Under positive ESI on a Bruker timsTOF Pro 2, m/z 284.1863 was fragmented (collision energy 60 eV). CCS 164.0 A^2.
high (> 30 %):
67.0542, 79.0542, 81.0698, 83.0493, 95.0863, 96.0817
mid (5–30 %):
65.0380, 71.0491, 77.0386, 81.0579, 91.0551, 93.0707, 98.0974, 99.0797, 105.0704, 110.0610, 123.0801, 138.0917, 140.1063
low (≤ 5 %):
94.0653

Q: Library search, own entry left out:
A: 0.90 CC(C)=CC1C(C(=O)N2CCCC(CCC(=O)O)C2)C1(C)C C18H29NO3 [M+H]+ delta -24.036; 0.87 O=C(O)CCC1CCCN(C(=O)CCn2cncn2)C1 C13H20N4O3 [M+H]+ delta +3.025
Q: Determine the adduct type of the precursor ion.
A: [M+H]+
Q: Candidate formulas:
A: C12H26FNO5 (-1.7 ppm), C15H25NO4 (+2.3 ppm), C13H22FN5O (-6.4 ppm), C16H26FNS (+7.1 ppm), C15H26ClN3 (-8.8 ppm); 11 CHNOPSFCl formulas within 10 ppm
Q: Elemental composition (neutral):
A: C15H25NO4
Q: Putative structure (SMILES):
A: O=C(O)CC1CCCN(C(=O)CC2CCOCC2)CC1
